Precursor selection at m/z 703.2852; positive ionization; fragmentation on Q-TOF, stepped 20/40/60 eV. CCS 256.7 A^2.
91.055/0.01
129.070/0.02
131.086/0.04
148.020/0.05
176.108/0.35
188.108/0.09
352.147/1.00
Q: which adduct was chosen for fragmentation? [2M+H]+
Anyone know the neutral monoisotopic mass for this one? 351.1383
Formula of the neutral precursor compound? C20H18FN3O2
Determine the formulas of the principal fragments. 148.020 C8H3FNO+, 131.086 C10H11+
Total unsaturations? 13
Annotation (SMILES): N1(C)C(=O)CC(CNC(=O)c2ccc(F)c(C#N)c2)C1c1ccccc1
